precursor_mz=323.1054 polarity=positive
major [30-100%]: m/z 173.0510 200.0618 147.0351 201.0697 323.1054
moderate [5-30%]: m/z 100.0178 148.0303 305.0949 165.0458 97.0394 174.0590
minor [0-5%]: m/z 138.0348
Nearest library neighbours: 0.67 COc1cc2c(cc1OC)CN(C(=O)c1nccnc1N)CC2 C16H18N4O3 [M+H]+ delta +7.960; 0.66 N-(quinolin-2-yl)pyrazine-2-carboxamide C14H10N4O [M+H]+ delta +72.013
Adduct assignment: [M+H]+
exact_mass_neutral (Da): 322.0978
Formula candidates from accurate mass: C12H22ClF3O2S (0.0 ppm), C16H11FN6O (+0.9 ppm), C10H18F4N2O3S (+2.2 ppm), C10H21F2O7P (-3.6 ppm), C14H16FN4O2P (-4.2 ppm); 37 CHNOPSFCl formulas within 5 ppm
State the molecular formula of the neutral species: C16H11FN6O
Key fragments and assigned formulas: 305.0949 C16H10FN6+, 200.0618 C11H7FN3+
Precursor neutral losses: H2O (water) to 305.0949
Q: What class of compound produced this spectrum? Benzodiazines
Assigned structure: O=C(NNc1nc2cc(F)ccc2n2cccc12)c1cnccn1
Instrument: Orbitrap ID-X, MSn scans merged into one pseudo-MS2
Energy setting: merged NCE 20/40/45/60
